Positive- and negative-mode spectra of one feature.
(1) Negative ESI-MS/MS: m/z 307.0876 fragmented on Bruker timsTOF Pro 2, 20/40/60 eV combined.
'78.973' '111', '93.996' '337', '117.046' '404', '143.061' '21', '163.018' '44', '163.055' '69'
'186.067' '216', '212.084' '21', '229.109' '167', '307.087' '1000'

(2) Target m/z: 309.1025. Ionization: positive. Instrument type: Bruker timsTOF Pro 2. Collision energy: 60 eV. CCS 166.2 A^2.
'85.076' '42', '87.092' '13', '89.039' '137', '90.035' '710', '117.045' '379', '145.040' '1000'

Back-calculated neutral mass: 308.0949 from 307.0876 as [M-H]-, 308.0952 from 309.1025 as [M+H]+.
- What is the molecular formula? C13H16N4O3S
- Major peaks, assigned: from the [M+H]+ precursor, 145.040 C8H5N2O+; 117.045 C7H5N2+; 85.076 C4H9N2+
- Enter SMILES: CS(=O)(=O)N1CCN(C(=O)c2n[nH]c3ccccc23)CC1
- Annotated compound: 3-(4-methanesulfonylpiperazine-1-carbonyl)-1H-indazole
